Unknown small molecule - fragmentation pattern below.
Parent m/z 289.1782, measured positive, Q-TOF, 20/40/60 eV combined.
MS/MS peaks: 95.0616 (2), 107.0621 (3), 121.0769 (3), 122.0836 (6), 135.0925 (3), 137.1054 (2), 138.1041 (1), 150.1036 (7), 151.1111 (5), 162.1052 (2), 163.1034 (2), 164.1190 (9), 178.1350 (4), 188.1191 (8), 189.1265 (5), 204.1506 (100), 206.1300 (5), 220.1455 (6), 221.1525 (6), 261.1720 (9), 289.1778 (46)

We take [M+H]+, so the intact neutral weighs 289.1782 - 1.0073 = 288.1709 Da.
Exam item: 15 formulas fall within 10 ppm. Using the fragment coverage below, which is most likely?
C11H21FN6O2 -0.3 ppm, 89%
C16H23F3O +2.9 ppm, 77%
C14H20N6O +3.7 ppm, 98%
C18H24O3 -5.6 ppm, 84%
Since C14H20N6O explains more fragment intensity than any rival, it was chosen (+3.7 ppm, RDBE 8).
Identify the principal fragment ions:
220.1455 C12H18N3O+, loss of C2H3N3
206.1300 C11H16N3O+, loss of C3H5N3
204.1506 C12H18N3+, loss of C2H3N3O
188.1191 C11H14N3+, loss of C3H7N3O
164.1190 C9H14N3+, loss of C5H7N3O
150.1036 C8H12N3+, loss of C6H9N3O
122.0836 C7H10N2+, loss of C7H11N4O
Bond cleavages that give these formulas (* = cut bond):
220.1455 *CC1(O)CCN(c2ccnc(C(C)C)n2)C1
206.1300 *C1(O)CCN(c2ccnc(C(C)C)n2)C1
204.1506 *CC1(*)CCN(c2ccnc(C(C)C)n2)C1
188.1191 *C1(*)CCN(c2ccnc(C(C)C)n2)C1
Identified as CC(C)c1nccc(N2CCC(O)(Cn3ccnn3)C2)n1 (molecular formula C14H20N6O).
